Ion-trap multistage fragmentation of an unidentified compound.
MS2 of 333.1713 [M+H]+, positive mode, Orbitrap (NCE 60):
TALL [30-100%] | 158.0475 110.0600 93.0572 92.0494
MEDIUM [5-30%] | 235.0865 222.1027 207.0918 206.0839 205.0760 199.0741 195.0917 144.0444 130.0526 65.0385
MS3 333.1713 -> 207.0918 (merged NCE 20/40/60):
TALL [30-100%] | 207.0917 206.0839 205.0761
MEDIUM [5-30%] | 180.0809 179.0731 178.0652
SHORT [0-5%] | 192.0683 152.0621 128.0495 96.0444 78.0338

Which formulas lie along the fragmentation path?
C20H21N4O+ -(C6H10N2O)-> C14H11N2+
1. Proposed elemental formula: C20H20N4O
2. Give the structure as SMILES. c1(-c2nnc(CCCC)o2)cc2ccccc2n1Cc1ccccn1
